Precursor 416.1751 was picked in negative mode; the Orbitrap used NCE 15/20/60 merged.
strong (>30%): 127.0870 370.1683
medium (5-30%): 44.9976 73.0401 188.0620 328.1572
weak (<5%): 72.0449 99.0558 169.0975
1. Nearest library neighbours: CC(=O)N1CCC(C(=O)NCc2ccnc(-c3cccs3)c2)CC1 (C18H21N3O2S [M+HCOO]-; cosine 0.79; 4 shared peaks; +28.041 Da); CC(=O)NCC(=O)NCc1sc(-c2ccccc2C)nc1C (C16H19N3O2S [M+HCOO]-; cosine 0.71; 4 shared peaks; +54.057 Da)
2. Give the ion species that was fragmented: [M+HCOO]-
3. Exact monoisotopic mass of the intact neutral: 371.1758
4. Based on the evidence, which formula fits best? C19H22FN5O2
5. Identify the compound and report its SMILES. N1(c2ccc(-c3cccc(F)c3)nn2)CCC(NC(=O)CNC(C)=O)CC1
